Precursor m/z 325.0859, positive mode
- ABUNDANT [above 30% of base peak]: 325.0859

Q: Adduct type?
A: [M+H]+
Q: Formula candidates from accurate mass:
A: C9H19F3N2O3S2 (-0.9 ppm), C14H14ClFN4O2 (-1.0 ppm), C15H18ClN2O2P (-2.5 ppm), C10H20F3O4PS (+4.4 ppm), C11H15ClF2N4O3 (-4.5 ppm); 44 CHNOPSFCl formulas within 5 ppm
Q: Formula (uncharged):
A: C14H14ClFN4O2
Q: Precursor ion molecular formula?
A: C14H15ClFN4O2+
Q: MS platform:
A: Orbitrap ID-X
Q: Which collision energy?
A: NCE 20
